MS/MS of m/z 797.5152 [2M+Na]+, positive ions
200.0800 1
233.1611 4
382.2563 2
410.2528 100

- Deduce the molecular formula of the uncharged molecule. C21H33N5O2
- Notes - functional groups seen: amide, tertiary amine, piperidine, pyrazole
- SMILES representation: C(CC1CCN(Cc2cc(-c3cnn(C)c3C)no2)CC1)C(=O)N(CC)CC
- Name: 3-(1-{[3-(1,5-dimethyl-1H-pyrazol-4-yl)-1,2-oxazol-5-yl]methyl}piperidin-4-yl)-N,N-diethylpropanamide
- Which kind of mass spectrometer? Bruker timsTOF Pro 2
- Which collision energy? 60 eV
- CCS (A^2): 270.1
